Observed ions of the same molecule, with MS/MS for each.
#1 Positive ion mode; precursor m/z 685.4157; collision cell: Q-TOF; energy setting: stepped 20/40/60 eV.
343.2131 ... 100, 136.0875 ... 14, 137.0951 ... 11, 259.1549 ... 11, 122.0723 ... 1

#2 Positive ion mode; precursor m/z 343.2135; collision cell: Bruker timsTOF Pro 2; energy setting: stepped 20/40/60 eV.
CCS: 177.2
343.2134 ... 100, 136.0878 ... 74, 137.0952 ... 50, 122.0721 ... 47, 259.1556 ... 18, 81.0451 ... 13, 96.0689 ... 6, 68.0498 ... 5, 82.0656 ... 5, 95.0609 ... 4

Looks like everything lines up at 342.2042 from 685.4157 as [2M+H]+; 342.2062 from 343.2135 as [M+H]+ neutral.
Question: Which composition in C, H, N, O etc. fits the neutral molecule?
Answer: C19H26N4O2
Question: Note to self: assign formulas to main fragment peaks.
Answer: from the [M+H]+ precursor, 259.1556 C14H19N4O+; 136.0878 C7H10N3+; 122.0721 C6H8N3+; 81.0451 C4H5N2+; 68.0498 C4H6N+
Question: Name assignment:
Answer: N-{4-[(5-cyclopropyl-4-methyl-4H-1,2,4-triazol-3-yl)methoxy]phenyl}-N,2,2-trimethylpropanamide
Question: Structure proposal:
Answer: CN(C(=O)C(C)(C)C)c1ccc(OCc2nnc(C3CC3)n2C)cc1
